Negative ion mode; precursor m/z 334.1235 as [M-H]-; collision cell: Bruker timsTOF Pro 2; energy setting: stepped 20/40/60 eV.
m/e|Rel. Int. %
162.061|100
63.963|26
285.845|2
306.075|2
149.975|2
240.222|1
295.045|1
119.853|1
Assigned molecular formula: C16H21N3O3S. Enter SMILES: CC1CCS(=O)(=O)CCN1C(=O)NCCc1cccc(C#N)c1.
